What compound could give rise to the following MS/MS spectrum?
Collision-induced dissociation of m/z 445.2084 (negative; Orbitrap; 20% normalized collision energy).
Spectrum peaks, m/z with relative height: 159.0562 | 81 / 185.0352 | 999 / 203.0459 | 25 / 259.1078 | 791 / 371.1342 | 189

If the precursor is [M-H]-, then M = 445.2084 + 1.0073 = 446.2157 Da.
5 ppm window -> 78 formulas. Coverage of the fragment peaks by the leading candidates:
C24H35N2O2PS 0.0 ppm, 61%
C15H33ClF2N8OS +0.5 ppm, 96%
C22H30N4O6 -1.9 ppm, 100%
C20H35ClF4N2S +2.5 ppm, 87%
Best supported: C22H30N4O6, mass error -1.9 ppm, RDBE 10.
The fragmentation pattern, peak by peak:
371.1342 C18H19N4O5-, loss of C4H10O
259.1078 C14H15N2O3-, loss of C8H14N2O3
185.0352 C10H5N2O2-, loss of C12H24N2O4
159.0562 C9H7N2O-, loss of C13H22N2O5
The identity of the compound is C(CCCNC(=O)c1cc(-c2ccc(NC(=O)OC(C)(C)C)cc2)on1)CCC(=O)NO, formula C22H30N4O6.
